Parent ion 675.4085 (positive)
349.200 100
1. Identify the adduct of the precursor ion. [2M+Na]+
2. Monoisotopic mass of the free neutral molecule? 326.2107
3. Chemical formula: C19H26N4O
4. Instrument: Bruker timsTOF Pro 2
5. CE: 20 eV
6. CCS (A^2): 251.8
